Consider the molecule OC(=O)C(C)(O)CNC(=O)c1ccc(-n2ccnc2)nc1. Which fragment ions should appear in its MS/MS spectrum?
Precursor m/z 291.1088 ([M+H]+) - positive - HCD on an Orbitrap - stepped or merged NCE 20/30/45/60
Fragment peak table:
30-100%:
291.1088 245.1032 145.0633
5-30%:
227.0928 177.0532
0-5%:
229.1083 173.0711 171.0664
